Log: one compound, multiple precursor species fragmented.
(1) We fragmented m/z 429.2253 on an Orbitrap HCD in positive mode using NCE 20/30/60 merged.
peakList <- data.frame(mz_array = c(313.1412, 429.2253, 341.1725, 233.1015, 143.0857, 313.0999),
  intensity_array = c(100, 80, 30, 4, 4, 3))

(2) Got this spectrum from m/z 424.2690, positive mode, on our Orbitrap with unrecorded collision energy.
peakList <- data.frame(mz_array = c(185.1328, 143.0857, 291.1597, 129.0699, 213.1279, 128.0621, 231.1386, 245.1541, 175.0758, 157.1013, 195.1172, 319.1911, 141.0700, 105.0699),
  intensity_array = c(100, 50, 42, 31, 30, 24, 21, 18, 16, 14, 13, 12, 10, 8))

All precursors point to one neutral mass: 406.2361 from 429.2253 as [M+Na]+, 406.2352 from 424.2690 as [M+NH4]+.
Question: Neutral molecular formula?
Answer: C23H34O6
Question: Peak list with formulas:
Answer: from the [M+NH4]+ precursor, 291.1597 C17H23O4+, 213.1279 C15H17O+, 185.1328 C14H17+, 143.0857 C11H11+, 129.0699 C10H9+
Question: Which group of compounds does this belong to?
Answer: Terpene lactones
Question: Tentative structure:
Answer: C=C1C(=O)OC2CC(C)=C(C(C)CCCOC(C)=O)C(OC(=O)CC(C)CC)C12
